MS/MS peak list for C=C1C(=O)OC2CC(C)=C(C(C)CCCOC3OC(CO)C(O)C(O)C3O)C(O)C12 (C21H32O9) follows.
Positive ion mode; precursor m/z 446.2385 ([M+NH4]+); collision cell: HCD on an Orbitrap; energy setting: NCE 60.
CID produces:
strong (>30%): 69.0696 [C5H9+] 85.0645 [C5H9O+] 105.0696 [C8H9+] 117.0697 [C9H9+] 119.0854 [C9H11+] 129.0697 [C10H9+] 143.0854 [C11H11+] 147.0803 [C10H11O+] 157.1010 [C12H13+] 161.0960 [C11H13O+] 175.0754 [C11H11O2+] 185.1325 [C14H17+] 189.0911 [C12H13O2+] 203.1430 [C14H19O+]
medium (5-30%): 133.0646 [C9H9O+] 145.1010 [C11H13+]
